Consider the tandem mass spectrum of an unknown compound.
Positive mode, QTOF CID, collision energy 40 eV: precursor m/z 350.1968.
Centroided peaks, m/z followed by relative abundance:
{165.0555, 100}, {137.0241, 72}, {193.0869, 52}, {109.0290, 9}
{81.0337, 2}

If [M+H]+ is correct, the neutral compound is 350.1968 - 1.0073 = 349.1895 Da.
10 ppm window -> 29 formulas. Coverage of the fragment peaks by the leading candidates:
C12H27N7O3S -0.2 ppm, 100%
C19H27NO5 +1.7 ppm, 100%
C20H23N5O -2.1 ppm, 100%
C15H23N7O3 +9.4 ppm, 100%
Coverage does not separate C19H27NO5 from C20H23N5O; the formula is C19H27NO5 (+1.7 ppm, RDBE 7).
Product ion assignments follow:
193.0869 C11H13O3+, loss of C8H15NO2
165.0555 C9H9O3+, loss of C10H19NO2
137.0241 C7H5O3+, loss of C12H23NO2
109.0290 C6H5O2+, loss of C13H23NO3
Which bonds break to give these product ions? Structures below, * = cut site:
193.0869 *C(=O)c1ccc(OCC)c(OCC)c1
Output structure CCOc1ccc(C(=O)OCC(=O)N2CCCCCC2)cc1OCC, formula C19H27NO5.
